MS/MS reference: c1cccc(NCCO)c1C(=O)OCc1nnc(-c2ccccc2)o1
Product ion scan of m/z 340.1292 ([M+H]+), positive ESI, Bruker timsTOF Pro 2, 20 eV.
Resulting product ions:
164.0708 100 C9H10NO2+
118.0653 40 C8H8N+
177.0665 32 C9H9N2O2+
340.1297 26 C18H18N3O4+
159.0560 20 C9H7N2O+
146.0604 16 C9H8NO+
322.1188 11 C18H16N3O3+
194.0817 9 C10H12NO3+
CCS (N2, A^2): 178.0
